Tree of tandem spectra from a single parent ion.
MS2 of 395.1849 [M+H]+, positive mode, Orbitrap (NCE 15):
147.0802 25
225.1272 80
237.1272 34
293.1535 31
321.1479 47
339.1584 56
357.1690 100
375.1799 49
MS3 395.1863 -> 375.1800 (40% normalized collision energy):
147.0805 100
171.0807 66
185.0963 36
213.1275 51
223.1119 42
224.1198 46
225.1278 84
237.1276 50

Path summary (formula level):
C21H28FO6+ -(FH)-> C21H27O6+
Write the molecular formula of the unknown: C21H27FO6
Can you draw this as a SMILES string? CC12C=CC(=O)C=C1CCC1C3CC(O)C(O)(C(=O)CO)C3(C)CC(O)C12F
Proposed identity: triamcinolone
